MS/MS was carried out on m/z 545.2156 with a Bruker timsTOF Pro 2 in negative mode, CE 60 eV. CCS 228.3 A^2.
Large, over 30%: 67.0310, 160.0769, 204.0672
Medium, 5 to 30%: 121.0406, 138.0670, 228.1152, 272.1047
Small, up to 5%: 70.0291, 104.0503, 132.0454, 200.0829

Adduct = [2M-H]-
Formula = C14H15N3O3
Precursor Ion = C28H29N6O6-
Groups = carboxylic acid, amide, benzene ring, pyrazole
Smiles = C(=O)(CCn1cccn1)NCc1cccc(C(=O)O)c1
